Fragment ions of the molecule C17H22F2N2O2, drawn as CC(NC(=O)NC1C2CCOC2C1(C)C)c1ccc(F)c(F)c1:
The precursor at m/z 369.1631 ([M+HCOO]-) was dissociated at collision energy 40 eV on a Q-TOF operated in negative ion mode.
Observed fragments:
182.0421:32
167.0183:20
149.0818:2
113.0208:100
103.0555:4
Collision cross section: 187.7
